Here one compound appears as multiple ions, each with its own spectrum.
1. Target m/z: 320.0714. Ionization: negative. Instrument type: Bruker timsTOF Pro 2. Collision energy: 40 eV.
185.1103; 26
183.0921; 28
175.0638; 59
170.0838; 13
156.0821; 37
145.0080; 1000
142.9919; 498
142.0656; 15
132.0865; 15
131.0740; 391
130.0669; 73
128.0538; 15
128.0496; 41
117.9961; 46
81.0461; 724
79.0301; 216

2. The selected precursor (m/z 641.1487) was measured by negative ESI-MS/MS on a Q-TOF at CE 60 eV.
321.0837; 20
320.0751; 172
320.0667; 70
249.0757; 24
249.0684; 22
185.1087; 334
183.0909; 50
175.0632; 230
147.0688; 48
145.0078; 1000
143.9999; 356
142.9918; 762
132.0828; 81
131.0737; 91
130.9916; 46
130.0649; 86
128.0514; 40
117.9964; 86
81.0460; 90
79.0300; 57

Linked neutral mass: 321.0787 from 320.0714 as [M-H]-, 321.0780 from 641.1487 as [2M-H]-
Neutral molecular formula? C14H15N3O4S
Top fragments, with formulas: from the [M-H]- precursor, 145.0080 C4H5N2O2S-; 142.9919 C4H3N2O2S-; 131.0740 C9H9N-; 81.0461 C4H5N2-; 79.0301 C4H3N2-
Molecular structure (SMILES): Cn1cc(S(=O)(=O)N2CCCc3c(C(=O)O)cccc32)cn1
